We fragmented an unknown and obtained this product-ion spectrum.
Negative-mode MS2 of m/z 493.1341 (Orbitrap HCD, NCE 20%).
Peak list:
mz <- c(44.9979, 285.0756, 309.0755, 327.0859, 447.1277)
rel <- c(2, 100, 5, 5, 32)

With [M+HCOO]- as the ion type, we get M = 493.1341 - 44.9982 = 448.1359.
We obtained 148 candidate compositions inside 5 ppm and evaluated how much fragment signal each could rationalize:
C21H19F3N4O4 +0.1 ppm, 100%
C14H28N2O12S -0.9 ppm, 100%
C21H25ClF4N2S -0.9 ppm, 100%
C22H24O10 -2.3 ppm, 100%
Equal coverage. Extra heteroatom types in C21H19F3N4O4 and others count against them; C22H24O10 stands (-2.3 ppm, RDBE 11).
Subformula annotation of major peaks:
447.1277 C22H23O10-, loss of formic acid from the adduct (CH2O2)
327.0859 C18H15O6-, loss of C5H10O6
309.0755 C18H13O5-, loss of C5H12O7
285.0756 C16H13O5-, loss of C7H12O7
Annotated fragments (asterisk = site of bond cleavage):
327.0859 *C(O)C(*)Oc1cc(O)c2c(c1)OC(c1ccc(OC)cc1)CC2=O
285.0756 *Oc1cc(O)c2c(c1)OC(c1ccc(OC)cc1)CC2=O
Our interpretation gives Isosakuranin (C22H24O10): COc1ccc(C2CC(=O)c3c(O)cc(OC4OC(CO)C(O)C(O)C4O)cc3O2)cc1
Biosynthetic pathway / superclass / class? Shikimates and Phenylpropanoids; Flavonoids; Flavanones
